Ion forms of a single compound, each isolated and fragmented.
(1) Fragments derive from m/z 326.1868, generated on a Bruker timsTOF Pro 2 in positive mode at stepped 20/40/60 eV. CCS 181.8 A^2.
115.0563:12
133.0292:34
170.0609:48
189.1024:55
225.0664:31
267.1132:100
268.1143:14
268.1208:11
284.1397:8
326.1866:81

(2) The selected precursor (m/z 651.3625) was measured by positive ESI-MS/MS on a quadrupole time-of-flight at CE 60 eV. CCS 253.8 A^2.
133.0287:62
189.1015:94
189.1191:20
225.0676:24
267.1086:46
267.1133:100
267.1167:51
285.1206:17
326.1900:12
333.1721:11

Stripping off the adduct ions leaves 325.1795 from 326.1868 as [M+H]+, 325.1776 from 651.3625 as [2M+H]+.
What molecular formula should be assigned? C19H23N3O2. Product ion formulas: from the [M+H]+ precursor, 267.1132 C16H15N2O2+; 225.0664 C13H9N2O2+; 189.1024 C11H13N2O+; 170.0609 C11H8NO+; 133.0292 C8H5O2+. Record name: N1-(propan-2-yl)-N3-propyl-N1-(pyridin-3-yl)benzene-1,3-dicarboxamide. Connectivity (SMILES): CCCNC(=O)c1cccc(C(=O)N(c2cccnc2)C(C)C)c1.
